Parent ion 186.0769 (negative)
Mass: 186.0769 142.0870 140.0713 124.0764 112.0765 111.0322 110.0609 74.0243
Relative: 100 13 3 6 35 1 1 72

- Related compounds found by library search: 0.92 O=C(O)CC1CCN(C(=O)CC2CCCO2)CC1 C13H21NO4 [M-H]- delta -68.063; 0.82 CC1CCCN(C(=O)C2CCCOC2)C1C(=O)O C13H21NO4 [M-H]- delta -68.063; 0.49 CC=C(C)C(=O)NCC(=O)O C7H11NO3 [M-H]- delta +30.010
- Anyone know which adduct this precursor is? [M-H]-
- From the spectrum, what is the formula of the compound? C8H13NO4
- Class-specific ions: 74.0243 = glycinate
- Annotation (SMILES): O=C(O)CNC(=O)C1CCOCC1
- Instrument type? Orbitrap ID-X, MSn scans merged into one pseudo-MS2
- Which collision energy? merged NCE 20/30/40/60
